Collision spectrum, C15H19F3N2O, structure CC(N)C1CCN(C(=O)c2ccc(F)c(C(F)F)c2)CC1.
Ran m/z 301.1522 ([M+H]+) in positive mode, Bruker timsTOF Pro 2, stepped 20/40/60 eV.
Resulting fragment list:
m/z        height     annotation
================================
95.029     3          C6H4F+
95.086     3          C7H11+
125.020    3          C7H3F2+
145.026    55         C7H4F3+
173.022    100        C8H4F3O+
202.047    3          C9H7F3NO+
284.126    48         C15H17F3NO+
301.153    11         C15H20F3N2O+
CCS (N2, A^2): 170.7
